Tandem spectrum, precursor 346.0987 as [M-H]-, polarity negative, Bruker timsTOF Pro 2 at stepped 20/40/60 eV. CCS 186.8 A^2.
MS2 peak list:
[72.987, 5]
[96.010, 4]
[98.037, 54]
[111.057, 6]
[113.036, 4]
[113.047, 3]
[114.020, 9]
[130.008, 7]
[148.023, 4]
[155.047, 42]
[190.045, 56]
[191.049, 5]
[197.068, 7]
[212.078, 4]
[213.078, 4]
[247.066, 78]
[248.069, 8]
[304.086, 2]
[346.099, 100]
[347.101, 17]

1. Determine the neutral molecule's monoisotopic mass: 347.1052
2. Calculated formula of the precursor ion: C15H16N5O3S-
3. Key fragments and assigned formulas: 247.066 C11H11N4OS-; 190.045 C9H8N3S-; 155.047 C6H7N2O3-; 130.008 C3H4N3OS-; 113.036 C4H5N2O2-; 111.057 C5H7N2O-; 98.037 C3H4N3O-; 96.010 C4H2NO2-
4. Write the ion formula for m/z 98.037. C3H4N3O-
5. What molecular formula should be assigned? C15H17N5O3S
6. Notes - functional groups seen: amide; benzene ring
7. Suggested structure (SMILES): CC(=O)NCC(=O)NCC(=O)Nc1nnc(Cc2ccccc2)s1
